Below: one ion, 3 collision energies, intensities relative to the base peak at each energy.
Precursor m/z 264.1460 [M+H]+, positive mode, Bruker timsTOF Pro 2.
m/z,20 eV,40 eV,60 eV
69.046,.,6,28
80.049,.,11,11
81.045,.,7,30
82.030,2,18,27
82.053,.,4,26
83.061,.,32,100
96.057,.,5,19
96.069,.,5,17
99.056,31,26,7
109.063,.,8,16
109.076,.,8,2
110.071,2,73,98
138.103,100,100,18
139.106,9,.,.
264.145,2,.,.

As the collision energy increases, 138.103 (C7H12N3+) gives way to 83.061 (C4H7N2+) as the dominant ion.
Formula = C12H17N5O2
Smiles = CCn1cc(NC(C)C(=O)Nc2cc(C)no2)cn1
